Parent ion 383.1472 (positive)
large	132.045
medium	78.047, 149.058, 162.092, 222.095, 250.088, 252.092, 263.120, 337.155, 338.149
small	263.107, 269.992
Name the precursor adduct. [M+K]+. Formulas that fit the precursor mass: C18H24N4O3 (-2.3 ppm), C9H26FN8O3P (-2.6 ppm), C14H20N10O (+5.5 ppm), C9H20F4N10 (+9.3 ppm), C16H21FN8 (-9.5 ppm); 46 CHNOPSFCl formulas within 10 ppm. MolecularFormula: C18H24N4O3. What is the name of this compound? 5-[3-(3-methyl-1,2,4-oxadiazol-5-yl)piperidine-1-carbonyl]-2-(2-methylpropoxy)pyridine. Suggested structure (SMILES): Cc1noc(C2CCCN(C(=O)c3ccc(OCC(C)C)nc3)C2)n1. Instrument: Bruker timsTOF Pro 2. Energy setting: stepped 20/40/60 eV. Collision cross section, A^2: 198.1.
